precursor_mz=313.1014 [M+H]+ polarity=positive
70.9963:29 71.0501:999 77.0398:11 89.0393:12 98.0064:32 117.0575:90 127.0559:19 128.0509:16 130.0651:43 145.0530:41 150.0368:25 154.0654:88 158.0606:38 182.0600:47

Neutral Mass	312.0932
Formula	C17H16N2O2S
Precursor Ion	C17H17N2O2S+
Name	8-{[2-(oxolan-2-yl)-1,3-thiazol-4-yl]methoxy}quinoline
Smiles	c1cnc2c(OCc3csc(C4CCCO4)n3)cccc2c1
Instrument	Bruker timsTOF Pro 2
Collision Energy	60 eV
Ccs	166.4
